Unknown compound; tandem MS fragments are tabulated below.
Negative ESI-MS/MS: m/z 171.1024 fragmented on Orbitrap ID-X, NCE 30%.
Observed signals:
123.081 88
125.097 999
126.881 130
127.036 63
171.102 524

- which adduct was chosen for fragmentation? [M-H]-
- Provide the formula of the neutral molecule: C9H16O3
- What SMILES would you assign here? OC(=O)C1(O)CCC(CC)CC1
